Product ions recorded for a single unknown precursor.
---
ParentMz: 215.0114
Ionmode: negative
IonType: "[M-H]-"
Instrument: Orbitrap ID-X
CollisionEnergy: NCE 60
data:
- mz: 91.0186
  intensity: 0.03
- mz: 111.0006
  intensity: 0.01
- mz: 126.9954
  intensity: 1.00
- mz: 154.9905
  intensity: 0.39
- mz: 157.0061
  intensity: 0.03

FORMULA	C9H9ClO4
SMILES	O=C(O)COc1ccc(Cl)cc1CO
NAME	Cloxyfonac
